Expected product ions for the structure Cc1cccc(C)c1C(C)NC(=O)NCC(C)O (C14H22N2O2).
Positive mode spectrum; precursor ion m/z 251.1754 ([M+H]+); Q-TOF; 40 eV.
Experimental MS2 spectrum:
(76.0762 4) "C3H10NO+" / (91.0546 17) "C7H7+" / (105.0703 47) "C8H9+" / (115.0545 10) "C9H7+" / (117.0701 11) "C9H9+" /
(118.0779 11) "C9H10+" / (131.0859 36) "C10H11+" / (133.1015 100) "C10H13+"
CCS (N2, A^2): 156.7
